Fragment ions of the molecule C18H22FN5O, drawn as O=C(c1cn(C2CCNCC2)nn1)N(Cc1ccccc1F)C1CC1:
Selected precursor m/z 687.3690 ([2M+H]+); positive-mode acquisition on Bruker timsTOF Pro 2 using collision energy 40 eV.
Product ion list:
344.1885 / 999; 84.0814 / 629; 261.1148 / 555; 82.0666 / 129; 261.1403 / 113; 165.1397 / 61; 164.0869 / 50; 167.1180 / 49; 204.0806 / 47; 166.1010 / 44; 190.1024 / 39; 205.1117 / 33
Ion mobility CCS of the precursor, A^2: 266.6
